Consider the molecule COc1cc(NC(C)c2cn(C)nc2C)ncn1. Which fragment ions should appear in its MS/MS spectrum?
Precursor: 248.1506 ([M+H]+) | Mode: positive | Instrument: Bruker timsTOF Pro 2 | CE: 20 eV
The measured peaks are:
MAJOR, 30-100%	123.0921, 126.0664
MODERATE, 5-30%	152.0822
MINOR, 0-5%	99.0560
CCS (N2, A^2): 156.4
